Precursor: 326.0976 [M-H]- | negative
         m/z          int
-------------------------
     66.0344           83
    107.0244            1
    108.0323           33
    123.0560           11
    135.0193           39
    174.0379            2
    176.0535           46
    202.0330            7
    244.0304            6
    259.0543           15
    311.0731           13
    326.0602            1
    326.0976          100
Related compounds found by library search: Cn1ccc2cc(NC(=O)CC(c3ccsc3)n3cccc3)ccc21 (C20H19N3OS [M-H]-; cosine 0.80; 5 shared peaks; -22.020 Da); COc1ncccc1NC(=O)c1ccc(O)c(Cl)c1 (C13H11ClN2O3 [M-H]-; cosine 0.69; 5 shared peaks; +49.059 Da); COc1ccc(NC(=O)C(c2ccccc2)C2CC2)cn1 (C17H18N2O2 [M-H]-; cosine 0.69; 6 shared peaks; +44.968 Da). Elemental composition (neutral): C17H17N3O2S. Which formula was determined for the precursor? C17H16N3O2S-. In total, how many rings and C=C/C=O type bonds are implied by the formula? 11. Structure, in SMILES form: COc1ccc(NC(=O)CC(c2ccsc2)n2cccc2)cn1. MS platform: Orbitrap ID-X. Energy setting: NCE 20/30/45/60 merged.
